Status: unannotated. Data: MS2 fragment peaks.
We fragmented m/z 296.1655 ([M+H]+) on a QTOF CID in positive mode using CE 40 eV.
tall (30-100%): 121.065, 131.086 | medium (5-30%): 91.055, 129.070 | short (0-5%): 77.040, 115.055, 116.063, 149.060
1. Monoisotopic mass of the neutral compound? 295.1572
2. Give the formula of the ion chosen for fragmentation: C19H22NO2+
3. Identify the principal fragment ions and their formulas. 131.086 C10H11+; 129.070 C10H9+; 121.065 C8H9O+; 116.063 C9H8+; 91.055 C7H7+
4. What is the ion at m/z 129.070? C10H9+
5. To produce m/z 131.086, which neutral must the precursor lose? C9H11NO2
6. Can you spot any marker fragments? 91.055 = benzyl/tropylium
7. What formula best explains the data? C19H21NO2
8. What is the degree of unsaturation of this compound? 10
9. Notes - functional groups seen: amide, methoxy, benzene ring
10. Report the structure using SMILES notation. COc1cccc(CC(=O)NC2CCCc3ccccc32)c1
